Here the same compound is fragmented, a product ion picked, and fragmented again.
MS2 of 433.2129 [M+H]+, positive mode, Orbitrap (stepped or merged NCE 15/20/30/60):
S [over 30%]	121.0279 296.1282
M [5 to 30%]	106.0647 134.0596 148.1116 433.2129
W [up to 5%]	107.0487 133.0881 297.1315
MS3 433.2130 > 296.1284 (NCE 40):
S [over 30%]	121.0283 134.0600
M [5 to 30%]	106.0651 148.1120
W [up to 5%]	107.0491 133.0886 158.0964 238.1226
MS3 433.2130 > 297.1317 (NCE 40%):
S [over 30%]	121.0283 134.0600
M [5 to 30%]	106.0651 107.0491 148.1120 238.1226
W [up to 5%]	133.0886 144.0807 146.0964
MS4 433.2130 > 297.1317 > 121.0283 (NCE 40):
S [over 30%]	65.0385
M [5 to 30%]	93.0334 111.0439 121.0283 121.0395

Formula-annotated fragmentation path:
C26H29N2O4+ -(C8H11NO)-> C18H18NO3+
Which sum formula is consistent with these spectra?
C26H28N2O4
Compound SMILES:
CCOc1ccccc1NC(=O)c1ccc(OCC(=O)Nc2ccccc2C(C)C)cc1
